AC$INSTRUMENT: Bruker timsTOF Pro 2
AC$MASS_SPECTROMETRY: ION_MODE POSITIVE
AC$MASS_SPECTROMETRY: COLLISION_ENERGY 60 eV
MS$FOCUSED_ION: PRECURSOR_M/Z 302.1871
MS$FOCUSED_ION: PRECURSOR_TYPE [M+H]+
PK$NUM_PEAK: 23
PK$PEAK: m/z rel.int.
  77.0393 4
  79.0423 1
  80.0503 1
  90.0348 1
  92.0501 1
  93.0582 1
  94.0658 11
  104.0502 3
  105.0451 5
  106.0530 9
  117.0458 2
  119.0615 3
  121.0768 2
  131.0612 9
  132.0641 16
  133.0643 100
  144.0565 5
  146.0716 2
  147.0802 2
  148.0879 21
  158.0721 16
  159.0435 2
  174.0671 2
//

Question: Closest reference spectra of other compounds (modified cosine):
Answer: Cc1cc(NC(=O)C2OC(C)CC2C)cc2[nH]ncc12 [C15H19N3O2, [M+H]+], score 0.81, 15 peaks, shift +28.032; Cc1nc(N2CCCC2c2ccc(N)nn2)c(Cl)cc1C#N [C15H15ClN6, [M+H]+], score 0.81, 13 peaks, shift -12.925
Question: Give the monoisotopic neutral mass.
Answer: 301.1790
Question: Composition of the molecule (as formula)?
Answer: C17H23N3O2
Question: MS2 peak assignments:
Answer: 158.0721 C9H8N3+, 148.0879 C8H10N3+, 144.0565 C8H6N3+, 131.0612 C8H7N2+, 94.0658 C6H8N+
Question: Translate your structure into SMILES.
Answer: CCC(OC1CCCC1)C(=O)Nc1cc(C#N)ccc1NC
